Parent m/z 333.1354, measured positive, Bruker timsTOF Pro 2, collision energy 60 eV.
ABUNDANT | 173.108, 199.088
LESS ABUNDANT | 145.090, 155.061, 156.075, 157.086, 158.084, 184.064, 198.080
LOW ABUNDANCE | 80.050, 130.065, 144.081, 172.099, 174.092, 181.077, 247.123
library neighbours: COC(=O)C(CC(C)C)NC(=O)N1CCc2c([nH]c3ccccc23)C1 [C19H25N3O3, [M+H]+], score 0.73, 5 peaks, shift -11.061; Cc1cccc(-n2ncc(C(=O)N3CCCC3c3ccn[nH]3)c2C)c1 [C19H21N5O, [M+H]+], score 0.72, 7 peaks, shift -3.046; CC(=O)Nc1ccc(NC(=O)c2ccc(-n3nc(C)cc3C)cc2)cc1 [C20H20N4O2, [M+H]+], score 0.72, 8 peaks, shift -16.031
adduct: [M+H]+
formula: C19H16N4O2
precursor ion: C19H17N4O2+
rdbe: 14
groups: amide, benzene ring, pyridine, furan, pyrazole
smiles: Cc1cc(C)c2cc(NC(=O)c3cc(-c4ccco4)[nH]n3)ccc2n1
